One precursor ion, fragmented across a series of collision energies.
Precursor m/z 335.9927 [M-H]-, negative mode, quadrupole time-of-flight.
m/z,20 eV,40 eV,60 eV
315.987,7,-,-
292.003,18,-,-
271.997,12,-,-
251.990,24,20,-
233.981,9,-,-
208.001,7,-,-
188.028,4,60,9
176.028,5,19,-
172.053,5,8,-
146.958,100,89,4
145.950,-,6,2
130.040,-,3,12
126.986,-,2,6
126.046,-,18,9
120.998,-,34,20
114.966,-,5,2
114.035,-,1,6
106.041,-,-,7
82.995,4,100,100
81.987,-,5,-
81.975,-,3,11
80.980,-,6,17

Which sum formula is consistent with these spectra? C10H9F2N3O4S2. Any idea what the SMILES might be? Cc1[nH]nc(C(F)F)c1NS(=O)(=O)c1csc(C(=O)O)c1. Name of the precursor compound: 4-{[3-(difluoromethyl)-5-methyl-1H-pyrazol-4-yl]sulfamoyl}thiophene-2-carboxylic acid.
